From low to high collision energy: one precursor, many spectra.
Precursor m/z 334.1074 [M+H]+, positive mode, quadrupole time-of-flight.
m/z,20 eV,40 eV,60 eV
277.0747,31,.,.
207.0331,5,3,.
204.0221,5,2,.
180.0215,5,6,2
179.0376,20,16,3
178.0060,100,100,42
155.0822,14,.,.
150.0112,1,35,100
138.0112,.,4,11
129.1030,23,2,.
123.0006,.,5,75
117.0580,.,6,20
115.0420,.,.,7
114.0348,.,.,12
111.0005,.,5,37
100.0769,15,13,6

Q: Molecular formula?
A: C15H16ClN5O2
Q: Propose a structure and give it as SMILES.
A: CCNC(=O)C1CN(C(=O)c2cn(-c3cccc(Cl)c3)nn2)C1
